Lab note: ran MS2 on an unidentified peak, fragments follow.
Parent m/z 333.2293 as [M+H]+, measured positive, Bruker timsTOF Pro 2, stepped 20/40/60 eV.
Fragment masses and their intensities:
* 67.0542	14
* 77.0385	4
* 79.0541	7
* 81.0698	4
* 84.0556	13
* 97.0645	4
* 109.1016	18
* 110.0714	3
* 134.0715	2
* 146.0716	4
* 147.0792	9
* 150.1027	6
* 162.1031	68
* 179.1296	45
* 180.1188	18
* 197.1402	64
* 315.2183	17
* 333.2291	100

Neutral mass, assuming [M+H]+: 333.2293 - 1.0073 = 332.2220 Da.
Mass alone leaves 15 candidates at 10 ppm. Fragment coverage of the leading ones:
C18H28N4O2 +2.4 ppm, 94%
C16H33N2O3P -2.6 ppm, 90%
C17H33ClN2O2 -3.1 ppm, 87%
C11H25FN10O +7.0 ppm, 75%
C13H26F2N8 -8.5 ppm, 69%
Best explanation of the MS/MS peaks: C18H28N4O2 (+2.4 ppm, RDBE 7).
Assigned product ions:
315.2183 C18H27N4O+, loss of water (H2O)
197.1402 C9H17N4O+, loss of C9H12O
179.1296 C9H15N4+, loss of C9H14O2
162.1031 C9H12N3+, loss of C9H17NO2
147.0792 C10H11O+, loss of C8H18N4O
109.1016 C8H13+, loss of C10H16N4O2
84.0556 C3H6N3+, loss of C15H23NO2
79.0541 C6H7+, loss of C12H22N4O2
67.0542 C5H7+, loss of C13H22N4O2
Fragment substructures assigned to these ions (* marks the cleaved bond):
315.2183 *C1CC(c2nncn2C)CC1CNC(=O)C1CCC2(CC1)CC2
197.1402 *NCC1CC(c2nncn2C)CC1O
179.1296 *NCC1CC(c2nncn2C)CC1*
162.1031 *CC1CC(c2nncn2C)CC1*
Result: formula C18H28N4O2, SMILES Cn1cnnc1C1CC(O)C(CNC(=O)C2CCC3(CC2)CC3)C1
